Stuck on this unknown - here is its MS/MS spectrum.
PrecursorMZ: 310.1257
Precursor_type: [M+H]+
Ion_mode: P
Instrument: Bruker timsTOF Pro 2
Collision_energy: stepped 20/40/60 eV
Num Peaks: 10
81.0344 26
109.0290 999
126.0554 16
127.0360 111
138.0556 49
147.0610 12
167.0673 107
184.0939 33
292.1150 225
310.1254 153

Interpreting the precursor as [M+H]+ gives M = 310.1257 - 1.0073, i.e. 309.1184 Da.
33 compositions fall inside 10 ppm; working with C16H17F2NO3 (+2.5 ppm; RDBE 8).
Annotated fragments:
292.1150 C16H16F2NO2+, loss of water (H2O)
184.0939 C10H12F2N+, loss of C6H6O3
167.0673 C10H9F2+, loss of C6H9NO3
127.0360 C7H5F2+, loss of C9H13NO3
Here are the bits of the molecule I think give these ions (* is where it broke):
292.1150 *CC(CNC(=O)c1occc1C)Cc1ccc(F)c(F)c1
184.0939 *CC(CN*)Cc1ccc(F)c(F)c1
167.0673 *CC(C*)Cc1ccc(F)c(F)c1
127.0360 *Cc1ccc(F)c(F)c1
Result: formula C16H17F2NO3, SMILES Cc1ccoc1C(=O)NCC(CO)Cc1ccc(F)c(F)c1
